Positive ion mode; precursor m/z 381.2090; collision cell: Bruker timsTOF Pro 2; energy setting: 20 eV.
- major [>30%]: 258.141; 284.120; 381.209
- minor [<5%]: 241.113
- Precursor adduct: [M+H]+
- Neutral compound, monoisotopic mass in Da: 380.2012
- From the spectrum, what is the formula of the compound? C22H25FN4O
- Molecular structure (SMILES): c1cc(F)ccc1-c1ccnc(C2CCN(C(=O)NC3CC=CCC3)CC2)n1
